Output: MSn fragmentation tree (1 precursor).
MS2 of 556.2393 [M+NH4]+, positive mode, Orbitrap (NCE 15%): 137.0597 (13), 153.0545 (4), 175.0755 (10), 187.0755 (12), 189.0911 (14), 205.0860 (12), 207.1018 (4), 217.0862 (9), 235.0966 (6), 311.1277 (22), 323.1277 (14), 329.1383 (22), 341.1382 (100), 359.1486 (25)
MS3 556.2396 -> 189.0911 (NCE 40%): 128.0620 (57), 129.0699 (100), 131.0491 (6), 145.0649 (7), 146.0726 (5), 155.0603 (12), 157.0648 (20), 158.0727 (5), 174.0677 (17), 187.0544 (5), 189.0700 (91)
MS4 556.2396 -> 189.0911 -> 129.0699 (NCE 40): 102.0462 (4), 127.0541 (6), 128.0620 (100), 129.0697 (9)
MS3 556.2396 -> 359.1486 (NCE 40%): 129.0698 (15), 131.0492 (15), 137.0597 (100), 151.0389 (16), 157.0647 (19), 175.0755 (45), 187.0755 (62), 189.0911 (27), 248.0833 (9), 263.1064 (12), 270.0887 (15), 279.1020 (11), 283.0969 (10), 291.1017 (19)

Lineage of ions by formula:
C26H38NO12+ -(C14H25NO10)-> C12H13O2+ -(C2H4O2)-> C10H9+
C26H38NO12+ -(C6H15NO6)-> C20H23O6+
Empirical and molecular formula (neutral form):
C26H34O12
Compound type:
Lignans, neolignans and related compounds / Lignan glycosides
Give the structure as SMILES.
COc1cc(C(O)C2COC(c3ccc(OC4OC(CO)C(O)C(O)C4O)c(OC)c3)C2CO)ccc1O
Substance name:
challenge-125
